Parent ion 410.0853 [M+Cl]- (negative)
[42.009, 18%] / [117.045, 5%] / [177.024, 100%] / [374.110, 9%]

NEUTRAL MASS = 375.1154
CANDIDATE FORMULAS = C14H22ClF4N3S (0.0 ppm), C20H17N5OS (+1.4 ppm), C11H21Cl2F2N7O (+1.7 ppm), C12H21F4N5S2 (-4.1 ppm), C10H23FN5O5PS (+4.6 ppm); 54 CHNOPSFCl formulas within 5 ppm
FORMULA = C20H17N5OS
SMILES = O=C(CCSc1nnnn1-c1ccccc1)Nc1cccc2ccccc12
NAME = N-(naphthalen-1-yl)-3-[(1-phenyl-1H-tetrazol-5-yl)sulfanyl]propanamide
INSTRUMENT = Orbitrap ID-X
COLLISION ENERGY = NCE 15/20/60 merged
